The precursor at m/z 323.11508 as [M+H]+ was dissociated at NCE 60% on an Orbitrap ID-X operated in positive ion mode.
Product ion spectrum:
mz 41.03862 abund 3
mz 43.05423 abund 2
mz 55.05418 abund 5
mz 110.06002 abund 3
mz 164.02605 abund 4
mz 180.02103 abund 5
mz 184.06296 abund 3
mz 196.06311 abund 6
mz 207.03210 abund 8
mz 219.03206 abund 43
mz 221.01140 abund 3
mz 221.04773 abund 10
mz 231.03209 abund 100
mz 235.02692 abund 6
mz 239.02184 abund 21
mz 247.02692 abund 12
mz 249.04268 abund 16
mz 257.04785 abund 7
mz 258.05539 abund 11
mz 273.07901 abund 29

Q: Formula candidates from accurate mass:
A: C16H19ClN2O3 (-1.9 ppm), C9H16ClFN8O2 (+2.9 ppm), C15H16F2N4S (+4.4 ppm); 31 CHNOPSFCl formulas within 5 ppm
Q: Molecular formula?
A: C16H19ClN2O3
Q: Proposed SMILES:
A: COC(=O)c1c(NCCC(C)C)c2cccc(Cl)c2[nH]c1=O
Q: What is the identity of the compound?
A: METHYL 8-CHLORO-4-[(3-METHYLBUTYL)AMINO]-2-OXO-1,2-DIHYDROQUINOLINE-3-CARBOXYLATE
